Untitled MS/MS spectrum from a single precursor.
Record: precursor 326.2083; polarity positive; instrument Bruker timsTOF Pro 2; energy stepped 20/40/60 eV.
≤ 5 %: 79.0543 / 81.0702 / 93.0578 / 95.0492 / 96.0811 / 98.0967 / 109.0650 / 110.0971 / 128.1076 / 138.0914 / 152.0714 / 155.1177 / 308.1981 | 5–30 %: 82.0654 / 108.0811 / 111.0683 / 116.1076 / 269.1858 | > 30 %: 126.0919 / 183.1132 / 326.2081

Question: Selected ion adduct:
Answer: [M+H]+
Question: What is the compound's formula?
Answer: C16H27N3O4
Question: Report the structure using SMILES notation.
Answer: CC1(C)CN(C(=O)CNC2C(=O)NCC23CCOCC3)CCO1
